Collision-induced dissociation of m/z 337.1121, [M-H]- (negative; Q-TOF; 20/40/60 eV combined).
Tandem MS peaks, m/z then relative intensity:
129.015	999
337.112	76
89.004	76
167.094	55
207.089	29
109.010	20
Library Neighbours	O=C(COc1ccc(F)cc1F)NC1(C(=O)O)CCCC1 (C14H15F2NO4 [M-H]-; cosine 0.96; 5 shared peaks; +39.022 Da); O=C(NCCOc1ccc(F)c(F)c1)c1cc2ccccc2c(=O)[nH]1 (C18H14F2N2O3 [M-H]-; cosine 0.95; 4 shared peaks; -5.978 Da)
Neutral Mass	338.1190
Formula	C15H16F2N4O3
Smiles	C1(c2nc(=O)[nH][nH]2)CCCCN1C(=O)COc1cc(F)cc(F)c1
Name	5-{1-[2-(3,5-difluorophenoxy)acetyl]piperidin-2-yl}-2,3-dihydro-1H-1,2,4-triazol-3-one
